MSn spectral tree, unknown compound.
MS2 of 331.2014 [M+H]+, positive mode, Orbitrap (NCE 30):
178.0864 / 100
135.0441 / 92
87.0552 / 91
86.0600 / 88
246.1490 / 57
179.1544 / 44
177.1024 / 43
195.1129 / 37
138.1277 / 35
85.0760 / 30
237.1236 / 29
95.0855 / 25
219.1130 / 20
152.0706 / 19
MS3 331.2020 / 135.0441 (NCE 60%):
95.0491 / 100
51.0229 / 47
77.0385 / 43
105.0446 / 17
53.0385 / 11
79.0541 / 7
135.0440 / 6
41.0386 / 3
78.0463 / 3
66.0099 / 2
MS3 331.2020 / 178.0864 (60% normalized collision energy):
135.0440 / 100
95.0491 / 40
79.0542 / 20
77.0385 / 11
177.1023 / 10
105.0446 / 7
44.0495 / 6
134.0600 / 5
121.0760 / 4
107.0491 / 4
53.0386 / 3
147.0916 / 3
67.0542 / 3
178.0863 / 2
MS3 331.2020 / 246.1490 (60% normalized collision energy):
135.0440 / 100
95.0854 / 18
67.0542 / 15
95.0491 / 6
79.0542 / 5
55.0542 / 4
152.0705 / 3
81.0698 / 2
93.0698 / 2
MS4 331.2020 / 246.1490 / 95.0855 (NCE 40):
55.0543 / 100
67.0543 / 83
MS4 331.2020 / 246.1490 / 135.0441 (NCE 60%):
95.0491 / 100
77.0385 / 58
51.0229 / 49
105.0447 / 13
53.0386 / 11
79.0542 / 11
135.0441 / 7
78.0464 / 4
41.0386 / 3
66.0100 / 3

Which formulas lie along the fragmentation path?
C19H27N2O3+, minus C11H20N2O gives C8H7O2+
C19H27N2O3+, minus C9H15NO gives C10H12NO2+
C19H27N2O3+, minus C4H7NO gives C15H20NO2+, minus C8H9NO2 gives C7H11+
C19H27N2O3+, minus C4H7NO gives C15H20NO2+, minus C7H13N gives C8H7O2+
Formula: C19H26N2O3
Smiles: CC(=O)N1CCN(C(=O)c2occ3c2CCC3)CC12CCCCC2
